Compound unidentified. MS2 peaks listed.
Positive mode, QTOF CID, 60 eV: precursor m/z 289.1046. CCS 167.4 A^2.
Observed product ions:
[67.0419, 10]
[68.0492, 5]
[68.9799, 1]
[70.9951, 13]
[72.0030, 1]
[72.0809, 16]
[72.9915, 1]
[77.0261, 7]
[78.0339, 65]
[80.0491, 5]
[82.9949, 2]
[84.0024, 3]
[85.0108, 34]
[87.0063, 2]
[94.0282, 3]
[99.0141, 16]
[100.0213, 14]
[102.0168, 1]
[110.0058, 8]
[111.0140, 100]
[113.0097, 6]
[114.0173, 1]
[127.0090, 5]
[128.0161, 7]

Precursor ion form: [M+H]+
MONOISOTOPIC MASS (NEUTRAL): 288.0966
What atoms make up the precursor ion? C12H21N2O2S2+
Which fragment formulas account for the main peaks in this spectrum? 111.0140 C5H5NS+; 78.0339 C5H4N+; 72.0809 C4H10N+
Fragment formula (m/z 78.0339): C5H4N+
Product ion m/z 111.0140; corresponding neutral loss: C7H16NO2S
Molecular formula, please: C12H20N2O2S2
Degree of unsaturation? 4
Moieties: sulfonamide, thioether, pyridine
Assigned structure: CCN(CC)S(=O)(=O)c1ccc(SC(C)C)nc1
